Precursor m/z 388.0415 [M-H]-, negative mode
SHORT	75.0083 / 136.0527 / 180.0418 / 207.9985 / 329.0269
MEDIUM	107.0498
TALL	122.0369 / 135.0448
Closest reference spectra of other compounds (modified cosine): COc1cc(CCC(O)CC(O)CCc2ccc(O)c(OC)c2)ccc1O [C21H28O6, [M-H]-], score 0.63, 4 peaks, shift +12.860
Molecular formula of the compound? C19H16ClNO4S
Give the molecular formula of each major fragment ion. 207.9985 C10H7ClNS-, 135.0448 C8H7O2-, 107.0498 C7H7O-
Structure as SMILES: Cc1cc(OCc2nc(-c3ccccc3Cl)cs2)ccc1OCC(=O)O
Instrument: Orbitrap ID-X
CE: 30% (normalized)
